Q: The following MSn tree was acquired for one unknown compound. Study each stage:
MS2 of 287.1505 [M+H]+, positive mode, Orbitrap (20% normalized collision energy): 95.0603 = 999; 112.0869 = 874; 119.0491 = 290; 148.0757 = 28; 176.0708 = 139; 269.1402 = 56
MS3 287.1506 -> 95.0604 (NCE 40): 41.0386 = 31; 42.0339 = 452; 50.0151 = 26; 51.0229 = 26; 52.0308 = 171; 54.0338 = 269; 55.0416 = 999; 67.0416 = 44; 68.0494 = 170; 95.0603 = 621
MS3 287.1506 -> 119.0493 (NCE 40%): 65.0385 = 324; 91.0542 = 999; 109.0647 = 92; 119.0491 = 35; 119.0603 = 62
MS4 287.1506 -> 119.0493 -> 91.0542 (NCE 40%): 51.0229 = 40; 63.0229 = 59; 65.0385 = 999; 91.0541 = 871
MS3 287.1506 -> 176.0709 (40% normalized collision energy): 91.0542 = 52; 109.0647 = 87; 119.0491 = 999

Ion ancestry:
C15H19N4O2+ -(C10H12N2O2)-> C5H7N2+
C15H19N4O2+ -(C7H12N4O)-> C8H7O+ -(CO)-> C7H7+
C15H19N4O2+ -(C5H9N3)-> C10H10NO2+
FORMULA: C15H18N4O2
SMILES: c1cc(C(=O)NCC(=O)NCc2ccn(C)n2)ccc1C
